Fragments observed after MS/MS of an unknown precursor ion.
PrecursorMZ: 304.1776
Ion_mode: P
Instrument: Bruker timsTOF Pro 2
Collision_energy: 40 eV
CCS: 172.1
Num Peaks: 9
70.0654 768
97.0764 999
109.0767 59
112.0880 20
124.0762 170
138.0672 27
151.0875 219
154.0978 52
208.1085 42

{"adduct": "[M+H]+", "formula": "C15H21N5O2", "smiles": "Cc1cc(C)nn1CCC(=O)N1CCCC1c1noc(C)n1"}
